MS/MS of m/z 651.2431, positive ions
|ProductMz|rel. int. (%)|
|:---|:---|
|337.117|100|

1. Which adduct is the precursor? [2M+Na]+
2. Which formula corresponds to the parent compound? C17H18N2O4
3. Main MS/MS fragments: 337.117 C17H18N2NaO4+
4. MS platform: Bruker timsTOF Pro 2
5. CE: 40 eV
6. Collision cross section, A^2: 263.8
